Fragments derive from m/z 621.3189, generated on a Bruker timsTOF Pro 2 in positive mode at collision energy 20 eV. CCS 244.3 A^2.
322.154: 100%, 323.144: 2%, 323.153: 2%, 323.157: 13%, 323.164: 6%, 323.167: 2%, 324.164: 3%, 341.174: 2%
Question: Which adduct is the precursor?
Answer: [2M+Na]+
Question: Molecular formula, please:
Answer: C17H21N3O2
Question: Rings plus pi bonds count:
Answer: 9
